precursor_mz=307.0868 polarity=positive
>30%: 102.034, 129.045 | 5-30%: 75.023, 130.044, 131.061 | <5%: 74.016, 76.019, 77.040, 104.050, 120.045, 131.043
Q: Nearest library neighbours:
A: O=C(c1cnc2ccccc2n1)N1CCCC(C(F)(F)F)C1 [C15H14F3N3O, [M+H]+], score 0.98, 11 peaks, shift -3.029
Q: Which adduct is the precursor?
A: [M+H]+
Q: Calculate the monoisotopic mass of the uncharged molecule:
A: 306.0787
Q: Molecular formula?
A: C13H14N4O3S
Q: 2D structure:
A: NS(=O)(=O)C1CCN(C(=O)c2cnc3ccccc3n2)C1
Q: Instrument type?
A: Bruker timsTOF Pro 2
Q: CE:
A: 60 eV
Q: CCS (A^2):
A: 164.6
